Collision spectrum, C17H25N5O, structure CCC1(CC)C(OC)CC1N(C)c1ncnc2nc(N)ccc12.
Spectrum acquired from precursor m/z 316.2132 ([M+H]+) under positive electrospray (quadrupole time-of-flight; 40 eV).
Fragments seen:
ProductMz	height
67.0554	0.07
71.0501	0.03
81.0708	0.08
99.0810	0.05
109.1018	0.13
147.0673	0.06
149.0830	0.08
161.0829	0.79
176.0938	1.00
190.1095	0.09
202.1095	0.27
CCS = 176.2
